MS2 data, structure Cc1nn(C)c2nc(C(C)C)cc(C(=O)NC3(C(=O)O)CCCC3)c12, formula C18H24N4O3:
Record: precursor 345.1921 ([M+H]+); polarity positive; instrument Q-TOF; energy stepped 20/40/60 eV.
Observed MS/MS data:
# 30-100%
345.1937 [C18H25N4O3+], 271.1925 [C16H23N4+]
# 5-30%
233.1405 [C12H17N4O+], 299.1873 [C17H23N4O+], 188.1192 [C11H14N3+], 217.1092 [C11H13N4O+], 174.1036 [C10H12N3+], 218.1172
# 0-5%
216.1142 [C12H14N3O+], 301.2032 [C17H25N4O+], 146.0790, 173.0958, 234.1355, 203.1417, 190.1324, 229.1456 [C13H17N4+], 202.1345, 255.1617 [C15H19N4+]
Collision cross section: 188.3
